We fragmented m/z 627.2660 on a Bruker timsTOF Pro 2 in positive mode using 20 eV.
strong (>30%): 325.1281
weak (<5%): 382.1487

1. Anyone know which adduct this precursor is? [2M+Na]+
2. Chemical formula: C15H18N4O3
